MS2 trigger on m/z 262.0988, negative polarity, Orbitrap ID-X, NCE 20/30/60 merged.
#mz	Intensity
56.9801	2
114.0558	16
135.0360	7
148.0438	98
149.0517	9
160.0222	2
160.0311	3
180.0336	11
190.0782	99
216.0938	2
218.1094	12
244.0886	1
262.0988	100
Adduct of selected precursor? [M-H]-. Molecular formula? C13H14FN3O2. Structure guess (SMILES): O=C(O)C1CCCN1Cc1nc2c(F)cccc2[nH]1.
